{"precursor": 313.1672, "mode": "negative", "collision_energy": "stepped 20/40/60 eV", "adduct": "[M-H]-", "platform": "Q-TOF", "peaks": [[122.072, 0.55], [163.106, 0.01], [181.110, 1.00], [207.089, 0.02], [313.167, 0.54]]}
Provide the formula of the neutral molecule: C17H22N4O2. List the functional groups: amide, benzene ring. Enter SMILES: Cc1n[nH]c(C2CCC(CNC(=O)Cc3ccccc3C)O2)n1.
